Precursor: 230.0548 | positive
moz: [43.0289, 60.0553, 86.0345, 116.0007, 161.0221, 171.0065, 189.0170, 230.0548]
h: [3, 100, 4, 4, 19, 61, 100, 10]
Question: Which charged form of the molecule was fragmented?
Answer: [M+H]+
Question: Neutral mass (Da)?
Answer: 229.0479
Question: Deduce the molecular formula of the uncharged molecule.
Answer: C6H8ClN7O
Question: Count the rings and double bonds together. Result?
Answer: 6
Question: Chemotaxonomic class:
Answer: Pyrazines
Question: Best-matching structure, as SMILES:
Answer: NC(N)=NC(=O)c1nc(Cl)c(N)nc1N
Question: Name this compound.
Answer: Amiloride
Question: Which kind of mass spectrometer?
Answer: Orbitrap ID-X
Question: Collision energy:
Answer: 30% (normalized)
